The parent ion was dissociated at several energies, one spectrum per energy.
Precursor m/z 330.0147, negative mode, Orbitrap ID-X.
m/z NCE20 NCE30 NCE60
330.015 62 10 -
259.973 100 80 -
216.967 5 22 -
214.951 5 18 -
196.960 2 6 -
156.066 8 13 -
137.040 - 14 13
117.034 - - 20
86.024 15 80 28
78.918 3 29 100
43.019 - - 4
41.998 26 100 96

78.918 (Br-) becomes the base peak at high energy, while 259.973 (C9H8BrFNO2-) holds that role at low energy.
1. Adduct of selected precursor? [M-H]-
2. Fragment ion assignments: 259.973 C9H8BrFNO2-, 216.967 C8H7BrFO-, 214.951 C8H5BrFO-, 156.066 C7H10NO3-, 117.034 C8H5O-, 86.024 C3H4NO2-, 78.918 Br-, 41.998 CNO-
3. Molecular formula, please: C13H15BrFNO3
4. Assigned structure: CC(O)(C(=O)NC1CC(O)C1)c1ccc(F)c(Br)c1
